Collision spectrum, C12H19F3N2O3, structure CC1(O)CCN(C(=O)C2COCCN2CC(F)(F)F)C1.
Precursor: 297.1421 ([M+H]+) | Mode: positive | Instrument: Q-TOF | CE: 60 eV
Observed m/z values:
+++ 30-100%: m/z 92.0313	110.0220	112.0377	138.0534	140.0691	168.0640
++ 5-30%: m/z 80.0500	83.0110	84.0814	124.0378	150.0535
+ 0-5%: m/z 85.0530
